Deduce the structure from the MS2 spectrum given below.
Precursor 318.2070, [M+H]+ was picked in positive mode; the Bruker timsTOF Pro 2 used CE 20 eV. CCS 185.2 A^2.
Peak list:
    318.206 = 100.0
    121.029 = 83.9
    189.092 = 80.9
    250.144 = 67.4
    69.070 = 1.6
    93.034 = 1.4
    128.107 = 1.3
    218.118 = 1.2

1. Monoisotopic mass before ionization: 317.1991
2. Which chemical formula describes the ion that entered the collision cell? C19H28NO3+
3. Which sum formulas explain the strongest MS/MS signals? 250.144 C14H20NO3+; 189.092 C12H13O2+; 121.029 C7H5O2+
4. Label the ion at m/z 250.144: C14H20NO3+
5. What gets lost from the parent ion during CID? C5H8 (isoprene (C5H8)) to 250.144
6. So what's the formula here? C19H27NO3
7. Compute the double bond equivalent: 7
8. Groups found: amide; methoxy; benzene ring; piperidine; prenyl
9. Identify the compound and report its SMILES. COCC1CCN(C(=O)c2cccc(OCC=C(C)C)c2)CC1
10. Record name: 4-(methoxymethyl)-1-{3-[(3-methylbut-2-en-1-yl)oxy]benzoyl}piperidine
